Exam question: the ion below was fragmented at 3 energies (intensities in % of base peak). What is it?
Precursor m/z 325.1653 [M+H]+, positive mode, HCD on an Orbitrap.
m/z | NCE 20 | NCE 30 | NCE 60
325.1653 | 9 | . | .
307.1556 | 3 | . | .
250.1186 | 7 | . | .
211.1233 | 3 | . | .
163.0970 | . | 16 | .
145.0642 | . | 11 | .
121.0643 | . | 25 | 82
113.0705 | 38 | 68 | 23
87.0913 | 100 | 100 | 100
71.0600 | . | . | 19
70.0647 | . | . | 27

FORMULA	C18H20N4O2
NAME	1,4-Piperazinedicarboxanilide
SMILES	O=C(Nc1ccccc1)N1CCN(C(=O)Nc2ccccc2)CC1
